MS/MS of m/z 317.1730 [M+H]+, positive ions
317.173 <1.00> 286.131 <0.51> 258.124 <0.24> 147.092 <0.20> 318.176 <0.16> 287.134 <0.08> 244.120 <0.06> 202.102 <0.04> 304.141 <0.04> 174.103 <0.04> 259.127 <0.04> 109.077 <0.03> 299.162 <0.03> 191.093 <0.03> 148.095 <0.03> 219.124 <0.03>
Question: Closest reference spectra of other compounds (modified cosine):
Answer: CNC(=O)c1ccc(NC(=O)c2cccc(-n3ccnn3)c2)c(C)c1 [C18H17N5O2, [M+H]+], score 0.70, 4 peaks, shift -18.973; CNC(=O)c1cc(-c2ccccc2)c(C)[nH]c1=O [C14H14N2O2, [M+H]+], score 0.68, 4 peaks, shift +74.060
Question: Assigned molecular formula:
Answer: C15H20N6O2
Question: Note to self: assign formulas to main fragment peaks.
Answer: 286.131 C14H16N5O2+; 244.120 C12H14N5O+; 147.092 C9H11N2+
Question: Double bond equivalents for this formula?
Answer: 9
Question: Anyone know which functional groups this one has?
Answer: amide, piperidine
Question: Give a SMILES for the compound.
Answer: CCc1nc(C2CCCN(c3ccc(C(=O)NC)nn3)C2)no1
Question: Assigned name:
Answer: 6-[3-(5-ethyl-1,2,4-oxadiazol-3-yl)piperidin-1-yl]-N-methylpyridazine-3-carboxamide
Question: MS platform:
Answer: Bruker timsTOF Pro 2
Question: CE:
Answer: 20/40/60 eV combined
Question: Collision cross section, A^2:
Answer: 176.5
